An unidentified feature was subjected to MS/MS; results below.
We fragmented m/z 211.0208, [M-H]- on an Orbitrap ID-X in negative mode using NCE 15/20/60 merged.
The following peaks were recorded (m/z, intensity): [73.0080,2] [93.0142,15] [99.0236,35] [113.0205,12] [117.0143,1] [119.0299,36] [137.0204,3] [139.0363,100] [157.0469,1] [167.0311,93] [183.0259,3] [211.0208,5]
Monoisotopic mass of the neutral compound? 212.0285. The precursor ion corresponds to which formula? C10H5F2O3-. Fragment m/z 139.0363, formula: C8H5F2-. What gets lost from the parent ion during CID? CO2 (carbon dioxide) to 167.0311. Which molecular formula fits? C10H6F2O3. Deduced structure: Fc1cc(F)c2oc(C(=O)O)c(C)c2c1.
